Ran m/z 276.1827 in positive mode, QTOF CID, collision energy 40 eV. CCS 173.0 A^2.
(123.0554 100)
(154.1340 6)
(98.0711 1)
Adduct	[M+H]+
Formula	C14H21N5O
Rdbe	7
Groups	amide, pyrazole
Name	1,5-dimethyl-N-[1-methyl-3-(2-methylpropyl)-1H-pyrazol-5-yl]-1H-pyrazole-4-carboxamide
Smiles	Cc1c(C(=O)Nc2cc(CC(C)C)nn2C)cnn1C
